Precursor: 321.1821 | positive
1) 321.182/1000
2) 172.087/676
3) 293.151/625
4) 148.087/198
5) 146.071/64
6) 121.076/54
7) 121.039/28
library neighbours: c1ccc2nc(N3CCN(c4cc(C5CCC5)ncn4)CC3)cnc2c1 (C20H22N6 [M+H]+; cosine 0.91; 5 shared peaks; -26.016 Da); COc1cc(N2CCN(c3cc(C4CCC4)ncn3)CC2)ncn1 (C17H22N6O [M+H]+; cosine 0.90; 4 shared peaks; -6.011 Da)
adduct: [M+H]+
formula: C18H20N6
fragments: 293.151 C16H17N6+; 172.087 C10H10N3+; 148.087 C8H10N3+
neutral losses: C2H4 (ethylene) to 293.151
rdbe: 12
smiles: N#Cc1cccc(N2CCN(c3cc(C4CCC4)ncn3)CC2)n1
name: 6-[4-(6-Cyclobutylpyrimidin-4-yl)piperazin-1-yl]pyridine-2-carbonitrile
instrument: Orbitrap ID-X
collision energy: stepped or merged NCE 20/45/60
